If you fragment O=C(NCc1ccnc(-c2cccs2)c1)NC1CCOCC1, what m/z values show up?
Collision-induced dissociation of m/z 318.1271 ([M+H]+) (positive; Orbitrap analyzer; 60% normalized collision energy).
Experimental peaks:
162.0374 4 C9H8NS+
174.0374 2 C10H8NS+
175.0454 23 C10H9NS+
189.0484 5 C10H9N2S+
217.0434 100 C11H9N2OS+
